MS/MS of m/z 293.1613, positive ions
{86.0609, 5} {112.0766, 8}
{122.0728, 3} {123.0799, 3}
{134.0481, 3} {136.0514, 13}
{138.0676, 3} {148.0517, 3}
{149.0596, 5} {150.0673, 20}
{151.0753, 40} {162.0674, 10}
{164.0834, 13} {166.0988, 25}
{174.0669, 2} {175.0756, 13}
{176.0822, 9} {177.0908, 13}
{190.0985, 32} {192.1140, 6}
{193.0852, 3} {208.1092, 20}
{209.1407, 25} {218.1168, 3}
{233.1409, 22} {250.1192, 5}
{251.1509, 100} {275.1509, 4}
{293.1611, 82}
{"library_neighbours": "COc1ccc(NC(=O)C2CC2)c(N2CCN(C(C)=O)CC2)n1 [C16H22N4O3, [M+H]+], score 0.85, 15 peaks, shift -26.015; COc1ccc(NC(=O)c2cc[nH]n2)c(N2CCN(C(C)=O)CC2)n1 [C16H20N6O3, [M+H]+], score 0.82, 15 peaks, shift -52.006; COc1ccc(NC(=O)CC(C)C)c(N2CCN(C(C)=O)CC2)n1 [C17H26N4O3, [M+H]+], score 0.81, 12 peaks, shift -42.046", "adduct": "[M+H]+", "neutral_mass": "292.1535", "formula": "C14H20N4O3", "precursor_ion": "C14H21N4O3+", "fragments": "251.1509 C12H19N4O2+; 190.0985 C10H12N3O+; 166.0988 C8H12N3O+", "smiles": "COc1ccc(NC(C)=O)c(N2CCN(C(C)=O)CC2)n1", "instrument": "Bruker timsTOF Pro 2", "collision_energy": "stepped 20/40/60 eV", "ccs": "166.8"}
